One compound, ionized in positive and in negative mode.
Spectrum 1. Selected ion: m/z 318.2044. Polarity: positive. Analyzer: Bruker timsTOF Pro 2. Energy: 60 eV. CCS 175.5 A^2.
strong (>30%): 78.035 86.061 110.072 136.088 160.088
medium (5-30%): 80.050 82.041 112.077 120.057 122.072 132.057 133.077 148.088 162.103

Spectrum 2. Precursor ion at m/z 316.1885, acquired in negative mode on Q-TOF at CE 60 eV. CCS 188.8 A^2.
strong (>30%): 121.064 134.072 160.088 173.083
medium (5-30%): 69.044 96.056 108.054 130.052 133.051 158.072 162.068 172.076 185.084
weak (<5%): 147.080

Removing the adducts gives 317.1971 from 318.2044 as [M+H]+, 317.1958 from 316.1885 as [M-H]-.
What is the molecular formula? C15H23N7O
Which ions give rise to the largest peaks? from the [M+H]+ precursor, 160.088 C9H10N3+, 136.088 C7H10N3+, 110.072 C5H8N3+, 86.061 C4H8NO+, 78.035 C5H4N+
Structural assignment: CCn1ncnc1CN1CC(OC)CC1c1nc(C2CC2)n[nH]1
